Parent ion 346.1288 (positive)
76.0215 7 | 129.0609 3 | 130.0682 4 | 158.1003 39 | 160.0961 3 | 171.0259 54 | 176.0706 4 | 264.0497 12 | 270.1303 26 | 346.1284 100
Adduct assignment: [M+H]+
Candidate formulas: C16H21F2NO3S (+1.5 ppm), C10H17FN9O2P (-3.4 ppm), C12H24ClNO8 (+7.2 ppm), C13H25F2NO3S2 (-8.3 ppm), C14H23N3O3S2 (+10.0 ppm); 67 CHNOPSFCl formulas within 10 ppm
Provide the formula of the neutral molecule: C16H21F2NO3S
Major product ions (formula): 270.1303 C14H18F2NO2+; 264.0497 C10H12F2NO3S+; 176.0706 C10H10NO2+; 158.1003 C8H16NS+; 130.0682 C6H12NS+; 129.0609 C6H11NS+; 76.0215 C2H6NS+
SMILES: CCC1(CC)CN(C(=O)c2ccc(OC(F)F)cc2)CCS1=O
MS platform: Bruker timsTOF Pro 2
CE: 20 eV
CCS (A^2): 175.7
